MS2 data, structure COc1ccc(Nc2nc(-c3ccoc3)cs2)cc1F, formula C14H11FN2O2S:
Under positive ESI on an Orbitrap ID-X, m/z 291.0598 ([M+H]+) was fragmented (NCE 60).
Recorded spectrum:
    m/z: 44.979 | I: 6
    m/z: 53.038 | I: 23
    m/z: 80.049 | I: 34
    m/z: 81.033 | I: 7
    m/z: 92.025 | I: 21
    m/z: 97.010 | I: 100
    m/z: 110.006 | I: 12
    m/z: 112.021 | I: 48
    m/z: 122.006 | I: 7
    m/z: 123.013 | I: 11
    m/z: 126.035 | I: 7
    m/z: 137.016 | I: 51
    m/z: 140.016 | I: 23
    m/z: 140.050 | I: 24
    m/z: 151.008 | I: 7
    m/z: 151.030 | I: 9
    m/z: 167.991 | I: 9
    m/z: 183.015 | I: 10
    m/z: 247.033 | I: 36
    m/z: 262.057 | I: 7
